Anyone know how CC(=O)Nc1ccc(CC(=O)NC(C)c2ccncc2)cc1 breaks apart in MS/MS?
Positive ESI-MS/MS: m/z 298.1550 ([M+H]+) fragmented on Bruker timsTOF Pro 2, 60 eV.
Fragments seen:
77.0392	11
78.0344	6
79.0551	7
80.0502	17
94.0659	3
106.0656	100
